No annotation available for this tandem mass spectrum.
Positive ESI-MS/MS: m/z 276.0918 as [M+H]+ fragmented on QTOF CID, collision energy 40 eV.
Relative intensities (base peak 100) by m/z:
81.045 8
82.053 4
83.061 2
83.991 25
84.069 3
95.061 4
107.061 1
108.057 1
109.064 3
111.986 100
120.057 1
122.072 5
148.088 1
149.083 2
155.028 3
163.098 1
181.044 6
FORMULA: C12H13N5OS
SMILES: N1(c2cnccn2)CCN(C(=O)c2cncs2)CC1
